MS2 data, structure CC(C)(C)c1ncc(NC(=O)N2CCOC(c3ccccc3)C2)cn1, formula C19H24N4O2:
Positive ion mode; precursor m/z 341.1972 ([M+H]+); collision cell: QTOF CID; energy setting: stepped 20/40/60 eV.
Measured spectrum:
m/z	intensità	assegnazione
122.035	0.05	C5H4N3O+
135.044	0.03
137.071	0.03
148.051	0.07	C7H6N3O+
162.067	0.05	C8H8N3O+
163.074	0.16
164.107	0.08	C10H14NO+
178.098	1.00	C9H12N3O+
341.198	0.36	C19H25N4O2+
